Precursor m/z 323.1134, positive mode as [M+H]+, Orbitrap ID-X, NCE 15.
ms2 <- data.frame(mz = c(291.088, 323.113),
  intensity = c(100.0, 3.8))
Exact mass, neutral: 322.1066
Formulas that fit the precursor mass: C14H18ClF3N2O (+0.5 ppm), C12H15ClN8O (+1.2 ppm), C17H14N4O3 (-1.4 ppm), C12H23ClN4S2 (+2.7 ppm), C10H14N10OS (-3.6 ppm); 33 CHNOPSFCl formulas within 5 ppm
Give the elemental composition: C17H14N4O3
Precursor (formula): C17H15N4O3+
For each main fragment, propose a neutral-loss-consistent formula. 291.088 C16H11N4O2+
Putative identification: methyl 2-{[(1-phenyl-1H-1,2,4-triazol-3-yl)carbonyl]amino}benzoate
Tentative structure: COC(=O)c1ccccc1NC(=O)c1ncn(-c2ccccc2)n1
